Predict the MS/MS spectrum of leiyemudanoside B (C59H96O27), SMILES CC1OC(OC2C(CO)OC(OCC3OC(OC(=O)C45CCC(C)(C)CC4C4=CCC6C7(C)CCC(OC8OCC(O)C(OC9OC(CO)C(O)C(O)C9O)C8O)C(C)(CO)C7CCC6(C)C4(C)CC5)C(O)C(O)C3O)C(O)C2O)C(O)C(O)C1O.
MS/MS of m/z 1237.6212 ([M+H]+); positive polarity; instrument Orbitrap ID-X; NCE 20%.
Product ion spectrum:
**+++ above 30% of base peak** 85.028 / 129.054 / 145.049 / 147.065 / 273.096 / 279.108 / 295.104 / 309.118 / 437.341 / 455.352
**++ 5-30%** 207.174 / 259.081
